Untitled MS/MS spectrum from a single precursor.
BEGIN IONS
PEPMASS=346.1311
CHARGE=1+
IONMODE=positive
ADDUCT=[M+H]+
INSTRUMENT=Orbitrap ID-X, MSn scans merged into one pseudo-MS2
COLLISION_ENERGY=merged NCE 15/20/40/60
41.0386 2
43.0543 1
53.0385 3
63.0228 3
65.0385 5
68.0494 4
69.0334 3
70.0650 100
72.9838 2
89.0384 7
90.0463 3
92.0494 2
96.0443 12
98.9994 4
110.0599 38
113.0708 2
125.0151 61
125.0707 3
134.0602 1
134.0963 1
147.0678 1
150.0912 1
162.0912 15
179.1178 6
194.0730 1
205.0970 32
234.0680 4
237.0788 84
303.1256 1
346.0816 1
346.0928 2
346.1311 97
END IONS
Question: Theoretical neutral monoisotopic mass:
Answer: 345.1244
Question: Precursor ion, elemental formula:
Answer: C18H21ClN3O2+
Question: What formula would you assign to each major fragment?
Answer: 237.0788 C12H14ClN2O+, 125.0151 C7H6Cl+, 70.0650 C4H8N+
Question: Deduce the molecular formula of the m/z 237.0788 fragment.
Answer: C12H14ClN2O+
Question: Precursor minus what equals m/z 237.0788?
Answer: C6H7NO
Question: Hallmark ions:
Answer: 125.0151 = chlorobenzyl; 70.0650 = pyrrolinium (proline/pyrrolidine immonium)
Question: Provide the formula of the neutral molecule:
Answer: C18H20ClN3O2
Question: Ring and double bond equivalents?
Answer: 10
Question: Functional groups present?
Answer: urea; benzene ring; pyridine; pyrrolidine; aryl chloride
Question: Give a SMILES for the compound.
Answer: Cc1ccc(OC2CCN(C(=O)NCc3ccc(Cl)cc3)C2)nc1
